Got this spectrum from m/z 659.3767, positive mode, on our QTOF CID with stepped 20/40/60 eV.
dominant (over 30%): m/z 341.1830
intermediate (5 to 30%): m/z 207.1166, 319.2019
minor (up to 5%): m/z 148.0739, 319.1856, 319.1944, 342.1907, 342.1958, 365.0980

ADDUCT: [2M+Na]+
FORMULA: C18H26N2O3
SMILES: CC(=O)Nc1ccc(CC(=O)N(C)C2CCC(CO)CC2)cc1
NAME: 2-(4-acetamidophenyl)-N-[4-(hydroxymethyl)cyclohexyl]-N-methylacetamide
